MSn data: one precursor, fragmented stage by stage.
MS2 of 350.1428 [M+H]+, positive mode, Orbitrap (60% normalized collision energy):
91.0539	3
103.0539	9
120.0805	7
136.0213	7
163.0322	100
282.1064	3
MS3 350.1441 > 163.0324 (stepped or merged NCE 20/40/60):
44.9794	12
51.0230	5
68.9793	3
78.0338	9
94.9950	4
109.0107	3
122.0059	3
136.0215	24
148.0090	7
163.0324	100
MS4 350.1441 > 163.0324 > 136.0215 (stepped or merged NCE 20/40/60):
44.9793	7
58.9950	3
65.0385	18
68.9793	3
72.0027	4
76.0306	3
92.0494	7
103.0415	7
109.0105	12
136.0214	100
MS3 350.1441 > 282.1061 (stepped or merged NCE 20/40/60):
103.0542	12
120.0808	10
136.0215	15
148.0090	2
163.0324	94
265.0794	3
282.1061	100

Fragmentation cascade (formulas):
C19H20N5S+ -(C11H13N3)-> C8H7N2S+ -(CHN)-> C7H6NS+
C19H20N5S+ -(C3H4N2)-> C16H16N3S+
Which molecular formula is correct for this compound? C19H19N5S
Inferred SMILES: Cc1nc(NCc2ccccc2Cn2ccnc2)c2c(C)csc2n1
